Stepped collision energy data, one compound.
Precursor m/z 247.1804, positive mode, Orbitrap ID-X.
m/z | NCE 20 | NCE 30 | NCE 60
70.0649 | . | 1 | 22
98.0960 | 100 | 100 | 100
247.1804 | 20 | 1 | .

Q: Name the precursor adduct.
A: [M+H]+
Q: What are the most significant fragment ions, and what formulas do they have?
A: 98.0960 C6H12N+; 70.0649 C4H8N+
Q: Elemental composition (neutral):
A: C15H22N2O
Q: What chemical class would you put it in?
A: Organoheterocyclic compounds > Piperidines > Piperidinecarboxylic acids and derivatives
Q: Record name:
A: mepivacaine
Q: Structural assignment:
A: Cc1cccc(C)c1NC(=O)C1CCCCN1C
